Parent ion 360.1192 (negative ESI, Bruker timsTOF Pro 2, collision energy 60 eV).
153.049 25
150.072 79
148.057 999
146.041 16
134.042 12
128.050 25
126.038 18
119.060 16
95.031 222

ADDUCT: [M-H]-
CANDIDATE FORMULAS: C11H20N7O5P (+0.3 ppm), C18H20FN3O2S (+1.2 ppm), C10H25ClFN7S2 (-5.7 ppm), C11H21F2N3O8 (-8.8 ppm); 89 CHNOPSFCl formulas within 10 ppm
FORMULA: C18H20FN3O2S
FRAGMENTS: 150.072 C9H9FN-, 148.057 C9H7FN-, 95.031 C6H4F-
SMILES: N(C(=O)N1CCOCC1c1ccc(F)cc1)c1nc2c(s1)CCCC2
